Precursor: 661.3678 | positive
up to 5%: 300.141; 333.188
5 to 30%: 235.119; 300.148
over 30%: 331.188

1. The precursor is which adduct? [2M+H]+
2. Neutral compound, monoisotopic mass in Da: 330.1804
3. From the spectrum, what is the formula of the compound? C16H22N6O2
4. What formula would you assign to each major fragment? 331.188 C16H23N6O2+, 235.119 C11H15N4O2+
5. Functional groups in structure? lactam; secondary amine; pyrazole
6. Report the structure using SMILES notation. Cc1c(C2C(NCc3nc(C4CC4)no3)CC(=O)N2C)cnn1C
7. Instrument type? Bruker timsTOF Pro 2
8. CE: 20 eV
9. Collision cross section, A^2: 259.9
